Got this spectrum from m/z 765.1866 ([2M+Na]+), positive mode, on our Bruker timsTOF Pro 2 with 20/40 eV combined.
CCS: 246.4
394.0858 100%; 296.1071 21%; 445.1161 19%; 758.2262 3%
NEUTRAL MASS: 371.0969
FORMULA: C20H15F2NO4
